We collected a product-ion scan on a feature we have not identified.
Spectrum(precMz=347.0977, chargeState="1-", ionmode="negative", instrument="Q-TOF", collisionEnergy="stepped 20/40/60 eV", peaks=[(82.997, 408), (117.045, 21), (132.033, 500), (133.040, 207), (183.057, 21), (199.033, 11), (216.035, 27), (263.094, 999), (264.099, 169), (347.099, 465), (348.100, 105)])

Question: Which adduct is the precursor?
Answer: [M-H]-
Question: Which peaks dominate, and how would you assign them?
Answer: 263.094 C15H11N4O-, 132.033 C7H4N2O-, 82.997 C4H3S-
Question: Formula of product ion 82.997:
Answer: C4H3S-
Question: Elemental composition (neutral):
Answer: C19H16N4OS
Question: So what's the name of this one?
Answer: N-{2-[({imidazo[1,2-a]pyridin-2-yl}methyl)amino]phenyl}thiophene-2-carboxamide
Question: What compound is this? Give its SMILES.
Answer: O=C(Nc1ccccc1NCc1cn2ccccc2n1)c1cccs1
